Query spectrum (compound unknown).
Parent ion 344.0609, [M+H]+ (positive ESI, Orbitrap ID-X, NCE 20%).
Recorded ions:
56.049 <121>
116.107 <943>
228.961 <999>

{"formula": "C13H18BrN3O3", "smiles": "c1c(NC(=O)N2CC(OC(C)C)C2)c(=O)c(Br)cn1C"}
